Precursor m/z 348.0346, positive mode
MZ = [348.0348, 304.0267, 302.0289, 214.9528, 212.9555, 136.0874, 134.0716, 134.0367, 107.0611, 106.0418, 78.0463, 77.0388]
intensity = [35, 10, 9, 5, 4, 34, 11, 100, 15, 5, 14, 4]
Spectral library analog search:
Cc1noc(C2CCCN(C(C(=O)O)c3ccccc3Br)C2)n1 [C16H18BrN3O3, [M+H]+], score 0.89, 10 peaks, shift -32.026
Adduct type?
[M+H]+
Proposed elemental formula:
C15H14BrN3O2
Fragment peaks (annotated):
136.0874 C7H10N3+; 134.0716 C7H8N3+; 134.0367 C6H4N3O+; 107.0611 C6H7N2+; 78.0463 C6H6+
Which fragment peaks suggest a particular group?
77.0388 = phenyl
Name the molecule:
2-(3-bromophenyl)-2-{5H,6H,7H,8H-pyrido[3,4-b]pyrazin-6-yl}acetic acid
Structure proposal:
O=C(O)C(c1cccc(Br)c1)N1CCc2nccnc2C1
Instrument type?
Bruker timsTOF Pro 2
Which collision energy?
20/40/60 eV combined
CCS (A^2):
171.5
